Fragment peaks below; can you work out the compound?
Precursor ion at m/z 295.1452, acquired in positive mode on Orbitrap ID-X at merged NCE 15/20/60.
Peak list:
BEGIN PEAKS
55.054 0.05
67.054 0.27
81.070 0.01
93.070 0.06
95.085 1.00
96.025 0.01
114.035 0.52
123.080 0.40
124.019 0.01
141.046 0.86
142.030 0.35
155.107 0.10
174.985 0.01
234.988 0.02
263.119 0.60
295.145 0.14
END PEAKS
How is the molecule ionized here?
[M+H]+
Which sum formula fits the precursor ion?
C15H20FN2O3+
Dominant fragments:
263.119 C14H16FN2O2+; 141.046 C6H6FN2O+; 123.080 C8H11O+; 95.085 C7H11+; 67.054 C5H7+
Annotation, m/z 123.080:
C8H11O+
Neutral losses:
CH4O (methanol) to 263.119
Which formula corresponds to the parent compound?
C15H19FN2O3
What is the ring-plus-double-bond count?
7
Connectivity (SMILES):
C1(C)(NC(=O)c2ccc(F)cn2)CCCCC1C(=O)OC
